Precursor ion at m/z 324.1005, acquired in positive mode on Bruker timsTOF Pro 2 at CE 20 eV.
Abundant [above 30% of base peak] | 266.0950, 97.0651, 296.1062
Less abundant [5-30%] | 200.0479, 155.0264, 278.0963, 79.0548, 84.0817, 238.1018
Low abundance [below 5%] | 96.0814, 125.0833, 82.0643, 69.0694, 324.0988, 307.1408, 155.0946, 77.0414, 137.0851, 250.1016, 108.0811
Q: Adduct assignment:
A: [M+H-NH3]+
Q: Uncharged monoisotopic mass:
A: 340.1190
Q: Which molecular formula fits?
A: C16H21ClN2O4
Q: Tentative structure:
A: c1(OCC(=O)NCC2(C(N)=O)CCOCC2)ccc(Cl)cc1C
